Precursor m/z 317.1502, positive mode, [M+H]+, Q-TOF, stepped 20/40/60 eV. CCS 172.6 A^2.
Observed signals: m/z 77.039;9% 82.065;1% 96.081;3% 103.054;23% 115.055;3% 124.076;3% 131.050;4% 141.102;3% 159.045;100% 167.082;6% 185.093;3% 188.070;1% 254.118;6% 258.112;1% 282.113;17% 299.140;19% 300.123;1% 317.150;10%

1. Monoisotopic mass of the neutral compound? 316.1423
2. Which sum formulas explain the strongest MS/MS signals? 299.140 C17H19N2O3+, 159.045 C10H7O2+, 103.054 C8H7+
3. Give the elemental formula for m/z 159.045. C10H7O2+
4. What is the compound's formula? C17H20N2O4
5. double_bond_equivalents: 9
6. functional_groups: amide, alcohol, benzene ring, piperidine, furan
7. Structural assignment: Cc1c(C(=O)N2CCCC(O)(CC(N)=O)C2)oc2ccccc12
